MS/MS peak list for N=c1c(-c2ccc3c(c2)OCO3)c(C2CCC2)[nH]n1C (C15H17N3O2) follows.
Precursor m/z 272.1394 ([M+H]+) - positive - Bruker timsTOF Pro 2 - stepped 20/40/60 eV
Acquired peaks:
130.0646 (I=4) 133.0762 (I=7)
142.0610 (I=4) 155.0607 (I=5)
161.0714 (I=9) 169.0764 (I=6)
170.0711 (I=7) 171.0761 (I=8)
186.1031 (I=10) 199.0741 (I=4)
214.0977 (I=10) 227.0820 (I=4)
244.1088 (I=58) 272.1401 (I=100)
CCS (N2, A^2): 165.6
